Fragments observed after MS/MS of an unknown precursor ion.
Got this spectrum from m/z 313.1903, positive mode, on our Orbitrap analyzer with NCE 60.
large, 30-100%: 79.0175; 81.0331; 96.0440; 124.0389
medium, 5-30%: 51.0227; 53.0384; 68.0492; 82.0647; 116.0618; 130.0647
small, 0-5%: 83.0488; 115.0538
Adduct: [M+H]+
Formula: C19H24N2O2
Groups: amide; tertiary amine; benzene ring; furan
Smiles: C(C)N(CC)Cc1ccc(C(=O)NC2Cc3ccccc3C2)o1
